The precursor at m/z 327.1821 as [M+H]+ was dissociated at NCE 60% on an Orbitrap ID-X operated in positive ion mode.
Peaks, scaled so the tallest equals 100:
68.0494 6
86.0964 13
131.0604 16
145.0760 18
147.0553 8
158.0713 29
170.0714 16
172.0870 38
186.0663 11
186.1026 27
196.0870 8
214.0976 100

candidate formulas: C12H28Cl2N6 (-1.3 ppm), C18H22N4O2 (+1.7 ppm), C18H30OS2 (+3.1 ppm), C15H26ClF3N2 (+3.6 ppm), C17H27ClN2O2 (-3.9 ppm); 16 CHNOPSFCl formulas within 5 ppm
formula: C18H22N4O2
fragments: 214.0976 C12H12N3O+; 186.1026 C11H12N3+; 186.0663 C10H8N3O+; 172.0870 C10H10N3+; 170.0714 C10H8N3+; 158.0713 C9H8N3+; 131.0604 C8H7N2+; 86.0964 C5H12N+
groups: amide, benzene ring, piperidine, morpholine
smiles: O=C(C1CN(c2cnc3ccccc3n2)CCO1)N1CCCCC1
